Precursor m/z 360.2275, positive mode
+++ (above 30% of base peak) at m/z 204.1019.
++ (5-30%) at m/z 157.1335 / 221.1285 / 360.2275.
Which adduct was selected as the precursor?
[M+H]+
Molecular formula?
C20H29N3O3
Exercise: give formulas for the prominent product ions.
221.1285 C12H17N2O2+, 204.1019 C12H14NO2+, 157.1335 C8H17N2O+
Which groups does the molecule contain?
lactam; urea; benzene ring
Tentative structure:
CCOc1ccc(N2CC(NC(=O)NC3CCCCC3C)CC2=O)cc1
Instrument:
Orbitrap ID-X
Energy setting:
NCE 20%
